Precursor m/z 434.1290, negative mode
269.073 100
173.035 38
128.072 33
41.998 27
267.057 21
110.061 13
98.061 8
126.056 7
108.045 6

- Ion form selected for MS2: [M+Cl]-
- Which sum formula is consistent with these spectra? C21H22FN3O4
- Any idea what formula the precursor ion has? C21H22ClFN3O4-
- Assign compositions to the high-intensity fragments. 269.073 C15H10FN2O2-; 173.035 C9H5N2O2-; 128.072 C6H10NO2-; 110.061 C6H8NO-; 41.998 CNO-
- Assign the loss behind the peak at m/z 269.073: C6H12ClNO2
- Is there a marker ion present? 41.998 = cyanate
- What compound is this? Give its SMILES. NC(=O)C1(CNC(=O)c2cccc(NC(=O)c3ccc(F)cc3)c2)CCOCC1
- MS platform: Orbitrap ID-X
- Energy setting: 60% (normalized)
